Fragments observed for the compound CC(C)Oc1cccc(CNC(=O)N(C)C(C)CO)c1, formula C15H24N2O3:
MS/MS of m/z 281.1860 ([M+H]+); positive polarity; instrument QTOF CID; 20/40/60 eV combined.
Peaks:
72.081 15 C4H10N+
77.039 11 C6H5+
79.054 3 C6H7+
90.092 100 C4H12NO+
107.050 24 C7H7O+
149.096 4 C10H13O+
281.186 3 C15H25N2O3+
CCS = 175.6
